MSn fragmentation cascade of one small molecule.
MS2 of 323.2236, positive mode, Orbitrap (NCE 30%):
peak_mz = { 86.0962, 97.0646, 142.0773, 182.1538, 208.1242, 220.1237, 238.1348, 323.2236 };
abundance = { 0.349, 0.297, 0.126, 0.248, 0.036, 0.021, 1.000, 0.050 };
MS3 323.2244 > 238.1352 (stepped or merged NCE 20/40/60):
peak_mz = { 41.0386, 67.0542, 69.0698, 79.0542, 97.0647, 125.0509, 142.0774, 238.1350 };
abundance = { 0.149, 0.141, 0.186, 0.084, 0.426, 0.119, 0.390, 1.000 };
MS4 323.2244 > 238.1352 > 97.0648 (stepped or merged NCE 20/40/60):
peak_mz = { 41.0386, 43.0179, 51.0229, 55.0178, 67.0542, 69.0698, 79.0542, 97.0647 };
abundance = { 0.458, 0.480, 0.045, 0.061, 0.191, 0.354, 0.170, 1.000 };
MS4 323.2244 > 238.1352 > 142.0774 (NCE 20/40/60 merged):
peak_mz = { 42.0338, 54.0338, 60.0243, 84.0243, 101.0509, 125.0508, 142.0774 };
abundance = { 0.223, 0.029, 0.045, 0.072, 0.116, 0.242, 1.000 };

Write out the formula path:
C17H28FN4O+ -(C5H11N)-> C12H17FN3O+ -(C6H8FN3)-> C6H9O+
C17H28FN4O+ -(C5H11N)-> C12H17FN3O+ -(C6H8O)-> C6H9FN3+
Precursor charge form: [M+H]+. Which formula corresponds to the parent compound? C17H27FN4O. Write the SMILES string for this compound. Cc1nc(C)c(F)c(NCC2(N3CCCCC3)CCOCC2)n1.
